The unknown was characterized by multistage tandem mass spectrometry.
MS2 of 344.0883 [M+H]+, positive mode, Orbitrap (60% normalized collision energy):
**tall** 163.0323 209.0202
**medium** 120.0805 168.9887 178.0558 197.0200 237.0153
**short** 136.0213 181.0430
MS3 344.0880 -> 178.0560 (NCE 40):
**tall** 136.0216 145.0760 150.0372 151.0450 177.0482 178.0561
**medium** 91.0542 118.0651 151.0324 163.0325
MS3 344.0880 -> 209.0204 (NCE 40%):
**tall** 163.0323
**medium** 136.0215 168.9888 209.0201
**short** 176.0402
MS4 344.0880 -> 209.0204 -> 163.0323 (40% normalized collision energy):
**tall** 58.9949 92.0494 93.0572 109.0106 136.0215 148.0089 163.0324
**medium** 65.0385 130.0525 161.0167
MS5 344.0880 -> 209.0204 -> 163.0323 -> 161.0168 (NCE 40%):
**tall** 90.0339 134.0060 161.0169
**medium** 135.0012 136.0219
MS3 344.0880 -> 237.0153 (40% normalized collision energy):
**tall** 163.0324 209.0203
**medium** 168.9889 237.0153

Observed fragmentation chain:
C17H18N3OS2+ -(C8H9NO)-> C9H9N2S2+ -(CH2S)-> C8H7N2S+ -(H2)-> C8H5N2S+
C17H18N3OS2+ -(C7H9N)-> C10H9N2OS2+
Based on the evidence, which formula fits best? C17H17N3OS2. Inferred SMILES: Cc1ccccc1NC(=O)CSc1ncnc2sc(C)c(C)c12.
